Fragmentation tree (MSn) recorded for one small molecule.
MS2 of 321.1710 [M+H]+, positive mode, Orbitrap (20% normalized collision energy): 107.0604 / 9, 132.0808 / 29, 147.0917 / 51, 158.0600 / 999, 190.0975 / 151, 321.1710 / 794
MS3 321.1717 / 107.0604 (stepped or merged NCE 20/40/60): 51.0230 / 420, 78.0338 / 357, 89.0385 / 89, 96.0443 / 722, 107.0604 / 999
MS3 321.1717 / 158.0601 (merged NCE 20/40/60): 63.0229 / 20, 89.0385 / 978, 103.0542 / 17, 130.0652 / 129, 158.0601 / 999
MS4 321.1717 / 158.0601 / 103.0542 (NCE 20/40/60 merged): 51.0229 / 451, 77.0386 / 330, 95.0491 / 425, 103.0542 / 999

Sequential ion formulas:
C19H21N4O+, minus C13H14N2O gives C6H7N2+
C19H21N4O+, minus C9H13N3 gives C10H8NO+, minus C2HNO gives C8H7+
FORMULA: C19H20N4O
SMILES: Cn1c(C(=O)NC2CCN(c3ccccn3)C2)cc2ccccc21
